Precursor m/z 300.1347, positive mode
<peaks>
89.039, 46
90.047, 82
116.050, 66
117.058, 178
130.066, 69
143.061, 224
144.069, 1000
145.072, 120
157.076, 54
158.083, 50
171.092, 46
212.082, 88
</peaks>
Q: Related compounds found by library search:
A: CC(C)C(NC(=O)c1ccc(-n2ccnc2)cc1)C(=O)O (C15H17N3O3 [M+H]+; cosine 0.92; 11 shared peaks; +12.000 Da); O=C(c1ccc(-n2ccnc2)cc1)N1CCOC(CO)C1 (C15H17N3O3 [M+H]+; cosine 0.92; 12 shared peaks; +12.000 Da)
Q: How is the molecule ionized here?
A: [M+H]+
Q: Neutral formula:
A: C16H17N3O3
Q: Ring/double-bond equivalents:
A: 10
Q: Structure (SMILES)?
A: COC(=O)CN(C(=O)c1ccc(-n2ccnc2)cc1)C1CC1
Q: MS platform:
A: Bruker timsTOF Pro 2
Q: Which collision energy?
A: 60 eV
Q: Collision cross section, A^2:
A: 179.7
